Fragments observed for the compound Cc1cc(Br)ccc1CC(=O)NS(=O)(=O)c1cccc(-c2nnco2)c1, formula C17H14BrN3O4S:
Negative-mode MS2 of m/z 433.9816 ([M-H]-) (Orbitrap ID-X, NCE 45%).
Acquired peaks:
m/e,RA [%],Annotation
433.9814,3,C17H13BrN3O4S-
390.9757,100,
284.0076,8,
224.0131,27,C8H6N3O3S-
209.0021,5,C8H5N2O3S-
207.9943,5,C8H4N2O3S-
206.9864,5,C8H3N2O3S-
181.0072,92,C7H5N2O2S-
165.9962,14,C7H4NO2S-
161.0351,9,
118.0294,87,
117.0454,13,C7H5N2-
105.9599,3,CNO3S-
102.0345,3,
78.9184,40,Br-
41.9981,42,CNO-
